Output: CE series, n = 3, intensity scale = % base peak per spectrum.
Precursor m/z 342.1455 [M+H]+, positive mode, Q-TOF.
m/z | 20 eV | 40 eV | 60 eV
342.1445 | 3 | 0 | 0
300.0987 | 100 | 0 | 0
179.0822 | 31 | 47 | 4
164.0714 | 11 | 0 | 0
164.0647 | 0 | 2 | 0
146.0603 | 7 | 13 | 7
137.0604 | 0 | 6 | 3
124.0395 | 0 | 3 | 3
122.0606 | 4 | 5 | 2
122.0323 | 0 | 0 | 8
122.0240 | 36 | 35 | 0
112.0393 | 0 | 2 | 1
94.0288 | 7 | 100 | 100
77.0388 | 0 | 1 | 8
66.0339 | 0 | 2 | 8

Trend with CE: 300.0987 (C15H14N3O4+) dominant early, 94.0288 (C5H4NO+) dominant late.
1. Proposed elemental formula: C18H19N3O4
2. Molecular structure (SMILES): c1(OC)cc(-c2noc(-c3ncccc3OC(C)C)n2)ccc1OC
